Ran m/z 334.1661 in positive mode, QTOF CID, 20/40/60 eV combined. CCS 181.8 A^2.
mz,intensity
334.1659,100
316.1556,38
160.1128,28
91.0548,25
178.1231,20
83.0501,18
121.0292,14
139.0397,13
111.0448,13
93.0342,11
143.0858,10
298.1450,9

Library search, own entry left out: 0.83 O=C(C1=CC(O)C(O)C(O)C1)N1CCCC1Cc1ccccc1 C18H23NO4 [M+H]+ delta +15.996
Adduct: [M+H]+
Monoisotopic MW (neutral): 333.1576
Formulas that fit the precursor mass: C13H26F3NO3S (+0.8 ppm), C18H23NO5 (+3.6 ppm), C18H24ClN3O (-5.9 ppm), C15H27NO5S (-6.5 ppm); 34 CHNOPSFCl formulas within 10 ppm
Which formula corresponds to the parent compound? C18H23NO5
For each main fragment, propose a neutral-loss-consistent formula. 316.1556 C18H22NO4+; 178.1231 C11H16NO+; 160.1128 C11H14N+; 139.0397 C7H7O3+; 121.0292 C7H5O2+; 111.0448 C6H7O2+; 91.0548 C7H7+; 83.0501 C5H7O+
2D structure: O=C(C1=CC(O)C(O)C(O)C1)N1CCC(CO)(c2ccccc2)C1
